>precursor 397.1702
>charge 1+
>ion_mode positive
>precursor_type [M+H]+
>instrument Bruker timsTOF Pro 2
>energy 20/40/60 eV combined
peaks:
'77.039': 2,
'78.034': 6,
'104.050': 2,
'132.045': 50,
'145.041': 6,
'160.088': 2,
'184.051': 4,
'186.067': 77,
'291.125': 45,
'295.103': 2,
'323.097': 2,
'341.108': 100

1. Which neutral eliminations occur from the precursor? C4H8 (butene) to 341.108
2. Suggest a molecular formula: C21H24N4O2S
3. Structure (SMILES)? Cc1c(C(=O)Nc2cccc(CS(=O)C(C)(C)C)c2)cnn1-c1ccccn1
